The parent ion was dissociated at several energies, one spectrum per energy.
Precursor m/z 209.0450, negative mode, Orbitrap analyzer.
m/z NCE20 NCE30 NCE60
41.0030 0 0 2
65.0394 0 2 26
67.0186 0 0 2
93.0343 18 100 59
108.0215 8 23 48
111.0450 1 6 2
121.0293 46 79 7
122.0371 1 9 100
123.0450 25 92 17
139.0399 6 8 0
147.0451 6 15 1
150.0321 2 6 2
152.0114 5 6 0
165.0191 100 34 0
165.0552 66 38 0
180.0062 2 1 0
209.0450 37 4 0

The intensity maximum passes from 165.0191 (C8H5O4-) at low energy to 122.0371 (C7H6O2-) at high energy.
1. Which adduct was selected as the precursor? [M-H]-
2. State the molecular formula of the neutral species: C10H10O5
3. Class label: Benzoic acids and derivatives
4. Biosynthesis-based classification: Shikimates and Phenylpropanoids; Coumarins
5. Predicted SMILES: CC1OC(=O)c2c(O)ccc(O)c2C1O
